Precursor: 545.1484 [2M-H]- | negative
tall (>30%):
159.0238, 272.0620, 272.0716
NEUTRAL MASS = 273.0783
FORMULA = C10H15N3O4S
INSTRUMENT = Bruker timsTOF Pro 2
COLLISION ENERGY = 20/40/60 eV combined
CCS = 220.6
